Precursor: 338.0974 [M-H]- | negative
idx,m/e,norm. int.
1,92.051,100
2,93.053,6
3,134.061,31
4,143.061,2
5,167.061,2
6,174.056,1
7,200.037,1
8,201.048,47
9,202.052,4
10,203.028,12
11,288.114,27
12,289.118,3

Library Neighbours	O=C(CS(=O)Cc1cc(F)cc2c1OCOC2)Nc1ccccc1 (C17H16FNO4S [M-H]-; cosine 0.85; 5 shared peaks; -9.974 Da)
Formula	C18H17N3O2S
Groups	amide, benzene ring, pyrazole
Smiles	c1ccccc1NC(=O)CS(=O)Cc1ccc(-n2cccn2)cc1
Name	N-phenyl-2-{[4-(1H-pyrazol-1-yl)phenyl]methanesulfinyl}acetamide
Instrument	Bruker timsTOF Pro 2
Collision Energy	20/40/60 eV combined
Ccs	184.8
